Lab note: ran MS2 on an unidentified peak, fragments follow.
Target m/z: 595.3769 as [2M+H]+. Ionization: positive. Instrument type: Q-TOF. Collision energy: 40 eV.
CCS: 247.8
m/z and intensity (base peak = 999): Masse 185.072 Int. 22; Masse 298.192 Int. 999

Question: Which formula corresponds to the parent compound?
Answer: C18H23N3O
Question: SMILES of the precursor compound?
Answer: Cc1cc(C(=O)N2CCC(C)(C)CC2)ccc1-n1cccn1
Question: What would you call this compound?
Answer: 4,4-dimethyl-1-[3-methyl-4-(1H-pyrazol-1-yl)benzoyl]piperidine
